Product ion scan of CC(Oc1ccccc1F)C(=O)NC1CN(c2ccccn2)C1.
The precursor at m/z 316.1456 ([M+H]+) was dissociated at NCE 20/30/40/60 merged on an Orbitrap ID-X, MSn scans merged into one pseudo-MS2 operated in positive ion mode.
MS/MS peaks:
#Ion m/z | RelativeIntensity % | ion
133.0758 | 100.0 | C8H9N2+
316.1449 | 76.2 | C17H19FN3O2+
131.0601 | 69.0 | C8H7N2+
132.0680 | 41.3 | C8H8N2+
96.0442 | 38.5 | C5H6NO+
78.0337 | 29.3 | C5H4N+
205.1207 | 16.9 | C11H15N3O+
79.0415 | 11.6 | C5H5N+
176.1181 | 11.2 | C10H14N3+
176.0817 | 9.7 | C9H10N3O+
51.0229 | 8.2 | 
107.0601 | 8.2 | C6H7N2+
119.0600 | 7.5 | C7H7N2+
148.0866 | 7.5 | C8H10N3+
118.0524 | 6.0 | C7H6N2+
52.0307 | 6.0 | 
204.1130 | 5.4 | C11H14N3O+
149.0945 | 5.2 | C8H11N3+
104.0493 | 3.9 | C7H6N+
134.0599 | 3.5 | C8H8NO+
